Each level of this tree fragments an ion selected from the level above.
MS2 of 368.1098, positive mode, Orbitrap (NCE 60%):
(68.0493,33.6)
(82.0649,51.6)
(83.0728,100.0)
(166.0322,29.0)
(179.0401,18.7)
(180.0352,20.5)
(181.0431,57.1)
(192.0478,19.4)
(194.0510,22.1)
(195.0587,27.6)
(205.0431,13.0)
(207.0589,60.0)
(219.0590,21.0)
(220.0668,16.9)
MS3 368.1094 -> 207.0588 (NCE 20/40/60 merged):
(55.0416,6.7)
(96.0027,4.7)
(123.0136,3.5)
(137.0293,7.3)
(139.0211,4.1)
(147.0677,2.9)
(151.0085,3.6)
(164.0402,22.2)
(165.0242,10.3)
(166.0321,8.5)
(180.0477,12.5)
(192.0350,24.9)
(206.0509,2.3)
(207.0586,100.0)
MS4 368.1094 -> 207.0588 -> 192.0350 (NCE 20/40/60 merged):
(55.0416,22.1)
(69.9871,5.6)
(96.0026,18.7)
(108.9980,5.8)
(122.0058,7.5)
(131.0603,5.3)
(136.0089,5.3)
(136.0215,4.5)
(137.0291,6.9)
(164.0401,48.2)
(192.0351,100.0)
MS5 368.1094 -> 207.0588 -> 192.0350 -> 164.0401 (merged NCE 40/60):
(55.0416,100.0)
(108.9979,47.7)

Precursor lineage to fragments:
C16H22N3O3S2+ -(C6H11NO2S)-> C10H11N2OS+ -(CH3)-> C9H8N2OS+ -(CO)-> C8H8N2S+
{"adduct": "[M+H]+", "formula": "C16H21N3O3S2", "smiles": "COc1ccc2sc(N3CCCN(S(=O)(=O)C4CC4)CC3)nc2c1"}
